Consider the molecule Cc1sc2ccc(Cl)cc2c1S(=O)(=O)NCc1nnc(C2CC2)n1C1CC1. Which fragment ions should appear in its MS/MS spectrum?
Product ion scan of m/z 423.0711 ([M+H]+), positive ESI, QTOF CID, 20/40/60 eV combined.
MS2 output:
<5% | 244.9499 [C9H6ClO2S2+],150.1032 [C8H12N3+]
5-30% | 196.9830,180.9879 [C9H6ClS+],162.1035,122.0724
>30% | 423.0733 [C18H20ClN4O2S2+]
